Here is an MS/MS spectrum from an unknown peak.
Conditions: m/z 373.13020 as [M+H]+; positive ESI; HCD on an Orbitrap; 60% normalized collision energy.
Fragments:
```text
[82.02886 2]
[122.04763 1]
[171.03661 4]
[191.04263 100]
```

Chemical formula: C16H19F3N4OS. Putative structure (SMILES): Cc1cnc(C2CCN(C(=O)c3cn(CC(F)(F)F)nc3C)CC2)s1. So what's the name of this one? 4-(5-methyl-1,3-thiazol-2-yl)-1-[3-methyl-1-(2,2,2-trifluoroethyl)-1H-pyrazole-4-carbonyl]piperidine.
